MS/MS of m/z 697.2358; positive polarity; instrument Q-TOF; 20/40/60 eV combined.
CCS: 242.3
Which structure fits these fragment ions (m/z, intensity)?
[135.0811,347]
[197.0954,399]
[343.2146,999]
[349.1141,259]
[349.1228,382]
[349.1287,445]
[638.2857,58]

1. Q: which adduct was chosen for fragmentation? [2M+H]+
2. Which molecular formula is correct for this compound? C17H20N2O4S
3. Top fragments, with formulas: 135.0811 C9H11O+
4. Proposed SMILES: Cc1cccc(OC(C)C(=O)NCc2cccc(S(N)(=O)=O)c2)c1
